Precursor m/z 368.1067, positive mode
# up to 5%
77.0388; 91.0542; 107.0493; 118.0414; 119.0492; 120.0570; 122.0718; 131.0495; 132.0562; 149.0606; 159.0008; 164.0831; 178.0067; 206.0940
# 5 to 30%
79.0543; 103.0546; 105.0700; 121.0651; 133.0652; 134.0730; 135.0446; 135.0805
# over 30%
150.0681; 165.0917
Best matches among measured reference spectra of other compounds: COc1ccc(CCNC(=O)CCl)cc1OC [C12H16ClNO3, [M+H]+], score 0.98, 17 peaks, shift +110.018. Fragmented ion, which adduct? [M+H]+. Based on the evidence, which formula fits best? C18H19ClFNO4. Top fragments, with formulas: 135.0805 C9H11O+; 135.0446 C8H7O2+; 133.0652 C9H9O+; 121.0651 C8H9O+; 105.0700 C8H9+. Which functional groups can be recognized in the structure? amide, methoxy, benzene ring, aryl fluoride, aryl chloride. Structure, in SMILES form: COc1ccc(CCNC(=O)COc2ccc(F)c(Cl)c2)cc1OC. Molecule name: 2-(3-chloro-4-fluorophenoxy)-N-[2-(3,4-dimethoxyphenyl)ethyl]acetamide. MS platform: Bruker timsTOF Pro 2. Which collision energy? 40 eV. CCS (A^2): 187.3.
